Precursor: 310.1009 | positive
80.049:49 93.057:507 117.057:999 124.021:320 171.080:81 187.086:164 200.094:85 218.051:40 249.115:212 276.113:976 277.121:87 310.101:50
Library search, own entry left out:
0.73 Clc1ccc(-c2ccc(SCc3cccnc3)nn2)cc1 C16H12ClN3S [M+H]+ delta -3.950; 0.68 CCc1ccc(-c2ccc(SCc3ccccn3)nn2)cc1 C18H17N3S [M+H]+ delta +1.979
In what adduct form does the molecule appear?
[M+H]+
Chemical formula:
C17H15N3OS
Elemental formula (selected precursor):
C17H16N3OS+
How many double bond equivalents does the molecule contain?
12
Compound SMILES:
COc1cccc(-c2ccc(SCc3ccncc3)nn2)c1
MS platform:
Orbitrap ID-X
CE:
NCE 45%
